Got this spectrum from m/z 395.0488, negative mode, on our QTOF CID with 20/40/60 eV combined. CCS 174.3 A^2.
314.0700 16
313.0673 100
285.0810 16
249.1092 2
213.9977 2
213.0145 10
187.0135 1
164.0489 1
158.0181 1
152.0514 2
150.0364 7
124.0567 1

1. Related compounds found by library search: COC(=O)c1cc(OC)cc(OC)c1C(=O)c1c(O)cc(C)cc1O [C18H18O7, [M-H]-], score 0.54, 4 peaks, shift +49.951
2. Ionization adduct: [M+HCOO]-
3. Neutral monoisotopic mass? 350.0503
4. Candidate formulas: C13H16ClFN2O4S (+0.8 ppm), C9H21Cl2N4O2PS (+1.7 ppm), C17H8ClFN6 (+6.6 ppm), C18H16Cl2O3 (+8.4 ppm); 134 CHNOPSFCl formulas within 10 ppm
5. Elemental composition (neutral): C13H16ClFN2O4S
6. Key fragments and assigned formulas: 313.0673 C13H14FN2O4S-
7. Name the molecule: (2R,3S)-4-(2-chloro-4-fluoro-5-methylbenzenesulfonyl)-2-methylmorpholine-3-carboxamide
8. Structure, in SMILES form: Cc1cc(S(=O)(=O)N2CCOC(C)C2C(N)=O)c(Cl)cc1F
